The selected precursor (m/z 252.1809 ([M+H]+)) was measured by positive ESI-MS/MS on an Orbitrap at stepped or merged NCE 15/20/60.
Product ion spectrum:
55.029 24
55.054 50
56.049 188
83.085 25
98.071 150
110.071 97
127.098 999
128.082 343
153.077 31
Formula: C12H21N5O
Rdbe: 5
Smiles: O=C(NCc1nc(CC)n[nH]1)NC1(C)CCCC1
